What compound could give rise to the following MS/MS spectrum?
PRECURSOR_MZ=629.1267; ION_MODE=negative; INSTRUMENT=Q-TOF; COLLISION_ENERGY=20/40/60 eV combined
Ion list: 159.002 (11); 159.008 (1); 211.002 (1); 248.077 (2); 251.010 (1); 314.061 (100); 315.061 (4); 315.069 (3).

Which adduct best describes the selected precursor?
[2M-H]-
What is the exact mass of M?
315.0674
The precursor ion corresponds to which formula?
C28H29Cl2F2N2O8-
Assign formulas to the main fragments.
159.002 C7H5ClFO-
m/z 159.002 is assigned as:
C7H5ClFO-
Which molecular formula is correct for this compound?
C14H15ClFNO4
IHD?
7
Groups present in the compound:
carboxylic acid, amide, methoxy, benzene ring, piperidine, aryl fluoride, aryl chloride
Putative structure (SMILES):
COc1cc(F)c(C(=O)N2CCCC(C(=O)O)C2)c(Cl)c1
